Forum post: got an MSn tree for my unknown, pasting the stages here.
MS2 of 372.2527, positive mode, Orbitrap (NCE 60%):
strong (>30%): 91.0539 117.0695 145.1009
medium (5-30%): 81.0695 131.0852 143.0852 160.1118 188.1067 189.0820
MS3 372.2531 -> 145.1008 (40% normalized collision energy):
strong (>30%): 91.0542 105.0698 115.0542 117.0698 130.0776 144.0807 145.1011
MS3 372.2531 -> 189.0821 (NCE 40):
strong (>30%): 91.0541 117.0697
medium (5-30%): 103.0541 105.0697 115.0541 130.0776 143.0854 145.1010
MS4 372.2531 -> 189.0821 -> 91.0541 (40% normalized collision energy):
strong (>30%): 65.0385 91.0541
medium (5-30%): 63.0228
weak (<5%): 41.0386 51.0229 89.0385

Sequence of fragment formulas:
C23H34NO3+ -(C12H21NO3)-> C11H13+
1. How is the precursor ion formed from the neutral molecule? [M+H]+
2. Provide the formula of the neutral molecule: C23H33NO3
3. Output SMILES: C1CCC(COC2CCC(C(=O)N3CCC(c4ccccc4)CC3)CC2)O1
